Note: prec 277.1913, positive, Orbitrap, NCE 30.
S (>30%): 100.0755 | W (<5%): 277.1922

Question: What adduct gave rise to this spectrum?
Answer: [M+H]+
Question: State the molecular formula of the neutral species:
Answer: C16H24N2O2
Question: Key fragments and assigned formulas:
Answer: 100.0755 C5H10NO+
Question: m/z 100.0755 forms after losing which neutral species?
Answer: C11H15NO
Question: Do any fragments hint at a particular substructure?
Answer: 100.0755 = methylene-morpholinium
Question: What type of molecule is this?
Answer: Organoheterocyclic compounds > Indoles and derivatives
Question: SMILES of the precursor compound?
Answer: CCc1c(C)[nH]c2c1C(=O)C(CN1CCOCC1)CC2
Question: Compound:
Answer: Molindone
